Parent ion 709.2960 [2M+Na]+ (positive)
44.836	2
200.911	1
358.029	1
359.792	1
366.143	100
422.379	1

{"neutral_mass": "343.1532", "formula": "C18H21N3O4", "instrument": "Bruker timsTOF Pro 2", "collision_energy": "20 eV", "ccs": "269.2"}
